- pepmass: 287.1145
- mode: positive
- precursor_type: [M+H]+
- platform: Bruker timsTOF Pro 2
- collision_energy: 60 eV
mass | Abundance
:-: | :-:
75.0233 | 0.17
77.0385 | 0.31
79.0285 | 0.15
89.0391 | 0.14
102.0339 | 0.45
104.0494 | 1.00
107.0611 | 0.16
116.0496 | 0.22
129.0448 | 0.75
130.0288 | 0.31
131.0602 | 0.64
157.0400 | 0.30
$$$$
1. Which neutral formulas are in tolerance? C14H14N4O3 (+2.2 ppm), C12H19N2O4P (-3.6 ppm), C10H22O7S (-4.9 ppm), C13H18O7 (+6.9 ppm), C9H20FN2O5P (-7.6 ppm); 33 CHNOPSFCl formulas within 10 ppm
2. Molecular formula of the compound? C14H14N4O3
3. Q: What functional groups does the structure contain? carboxylic acid, amide, benzene ring
4. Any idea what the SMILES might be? C=CCCC(=O)Nc1ccc(-n2cc(C(=O)O)nn2)cc1
